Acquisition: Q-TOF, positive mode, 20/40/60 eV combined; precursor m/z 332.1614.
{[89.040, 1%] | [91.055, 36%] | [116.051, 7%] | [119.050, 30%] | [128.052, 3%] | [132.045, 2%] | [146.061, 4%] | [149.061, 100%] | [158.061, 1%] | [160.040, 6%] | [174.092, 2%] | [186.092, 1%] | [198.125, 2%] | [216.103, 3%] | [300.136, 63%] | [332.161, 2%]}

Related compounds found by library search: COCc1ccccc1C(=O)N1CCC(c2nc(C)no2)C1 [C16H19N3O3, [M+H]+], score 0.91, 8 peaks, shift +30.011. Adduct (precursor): [M+H]+. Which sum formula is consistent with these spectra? C17H21N3O4. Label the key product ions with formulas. 300.136 C16H18N3O3+; 149.061 C9H9O2+; 119.050 C8H7O+; 116.051 C8H6N+; 91.055 C7H7+. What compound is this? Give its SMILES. COCc1ccccc1C(=O)N1CC(C)OC(c2nnc(C)o2)C1. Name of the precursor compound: (2R,6R)-4-[2-(methoxymethyl)benzoyl]-2-methyl-6-(5-methyl-1,3,4-oxadiazol-2-yl)morpholine.
